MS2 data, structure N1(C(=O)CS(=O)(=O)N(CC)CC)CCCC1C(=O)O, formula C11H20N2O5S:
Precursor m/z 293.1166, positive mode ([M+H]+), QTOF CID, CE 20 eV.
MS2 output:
mz: 70.0655; 72.0814; 74.0968; 114.0552; 116.0711; 128.0711; 136.0426; 150.0227; 156.0660; 174.0225; 178.0535; 192.0325; 220.0283; 222.0262; 247.1117; 275.1068; 293.1169
intensity: 45; 2; 28; 3; 9; 13; 3; 4; 40; 7; 3; 4; 63; 5; 100; 3; 12
ann: C4H8N+; C4H10N+; C4H12N+; C5H8NO2+; C5H10NO2+; C6H10NO2+; C4H10NO2S+; C4H8NO3S+; C7H10NO3+; C6H8NO3S+; C6H12NO3S+; C6H10NO4S+; C7H10NO5S+; -; C10H19N2O3S+; C11H19N2O4S+; C11H21N2O5S+
